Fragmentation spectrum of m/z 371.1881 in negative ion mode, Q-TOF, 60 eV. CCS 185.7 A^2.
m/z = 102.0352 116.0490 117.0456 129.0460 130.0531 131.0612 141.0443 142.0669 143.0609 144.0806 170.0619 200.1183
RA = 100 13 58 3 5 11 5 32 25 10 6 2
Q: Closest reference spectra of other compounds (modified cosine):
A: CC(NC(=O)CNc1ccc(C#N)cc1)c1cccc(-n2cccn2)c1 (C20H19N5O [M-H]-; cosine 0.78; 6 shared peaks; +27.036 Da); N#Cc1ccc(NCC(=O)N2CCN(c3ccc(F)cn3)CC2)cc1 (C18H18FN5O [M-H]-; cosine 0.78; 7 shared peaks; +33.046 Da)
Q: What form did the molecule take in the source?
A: [M-H]-
Q: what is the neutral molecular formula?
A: C23H24N4O
Q: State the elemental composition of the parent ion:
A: C23H23N4O-
Q: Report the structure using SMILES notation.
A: Cc1cccc2c(CC(=O)N3CCCN(c4ccccc4C#N)CC3)c[nH]c12
